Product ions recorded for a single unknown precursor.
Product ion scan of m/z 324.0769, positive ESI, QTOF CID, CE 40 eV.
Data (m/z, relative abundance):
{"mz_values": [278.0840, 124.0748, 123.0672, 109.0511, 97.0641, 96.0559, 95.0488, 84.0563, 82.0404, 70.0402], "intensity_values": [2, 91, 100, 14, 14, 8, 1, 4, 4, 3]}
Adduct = [M+H]+
Neutral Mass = 323.0688
Precursor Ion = C12H14N5O4S+
Fragments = 123.0672 C5H7N4+, 109.0511 C4H5N4+, 96.0559 C4H6N3+, 84.0563 C3H6N3+, 82.0404 C3H4N3+
Formula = C12H13N5O4S
Groups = aniline nitrogen, nitro, sulfonamide, benzene ring
Smiles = Cc1c([N+](=O)[O-])cccc1S(=O)(=O)N1CCCn2ncnc21
